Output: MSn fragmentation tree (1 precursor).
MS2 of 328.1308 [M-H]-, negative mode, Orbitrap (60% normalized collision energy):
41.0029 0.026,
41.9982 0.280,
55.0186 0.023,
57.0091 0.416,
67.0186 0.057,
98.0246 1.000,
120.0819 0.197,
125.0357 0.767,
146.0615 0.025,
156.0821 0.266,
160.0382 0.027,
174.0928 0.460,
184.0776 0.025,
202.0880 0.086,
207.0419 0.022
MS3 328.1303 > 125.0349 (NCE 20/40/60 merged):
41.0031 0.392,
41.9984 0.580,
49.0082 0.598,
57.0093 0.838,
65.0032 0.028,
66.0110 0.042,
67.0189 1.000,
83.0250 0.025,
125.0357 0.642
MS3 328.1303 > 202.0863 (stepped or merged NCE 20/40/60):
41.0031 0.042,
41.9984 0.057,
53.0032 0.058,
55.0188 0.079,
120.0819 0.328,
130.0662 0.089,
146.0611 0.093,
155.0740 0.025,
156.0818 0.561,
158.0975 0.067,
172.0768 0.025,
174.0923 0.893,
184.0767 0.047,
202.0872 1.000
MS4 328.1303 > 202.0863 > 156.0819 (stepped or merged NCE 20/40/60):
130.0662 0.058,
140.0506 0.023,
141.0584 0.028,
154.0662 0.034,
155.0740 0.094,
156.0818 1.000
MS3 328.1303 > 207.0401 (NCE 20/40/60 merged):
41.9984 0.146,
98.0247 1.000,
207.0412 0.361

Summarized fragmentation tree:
C17H18N3O4- -(C12H13NO2)-> C5H5N2O2-
C17H18N3O4- -(C5H6N2O2)-> C12H12NO2- -(CH2O2)-> C11H10N-
C17H18N3O4- -(C8H11N)-> C9H7N2O4-
{"formula": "C17H19N3O4", "smiles": "Cc1ccc(NC(=O)CCC(=O)NNC(=O)c2ccco2)c(C)c1"}
